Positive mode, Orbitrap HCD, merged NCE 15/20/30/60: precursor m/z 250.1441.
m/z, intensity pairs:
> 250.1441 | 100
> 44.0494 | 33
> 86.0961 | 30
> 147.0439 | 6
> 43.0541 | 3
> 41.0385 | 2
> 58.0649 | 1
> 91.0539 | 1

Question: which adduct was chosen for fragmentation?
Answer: [M+H]+
Question: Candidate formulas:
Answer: C14H19NO3 (+1.3 ppm), C7H19N7OS (-1.4 ppm), C12H21F2NS (+2.2 ppm), C11H20FNO4 (-3.3 ppm), C9H20ClN5O (+4.8 ppm)
Question: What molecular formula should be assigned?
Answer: C14H19NO3
Question: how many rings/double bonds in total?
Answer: 6
Question: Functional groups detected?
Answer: phenol; tertiary amine; benzene ring; morpholine
Question: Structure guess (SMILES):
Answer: CCCN1CCOC2c3cc(O)ccc3OCC21
Question: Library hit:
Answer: (4aR,10bR)-rel-4-Propyl-2,3,4,4a,5,10b-hexahydrochromeno[4,3-b][1,4]oxazin-9-ol
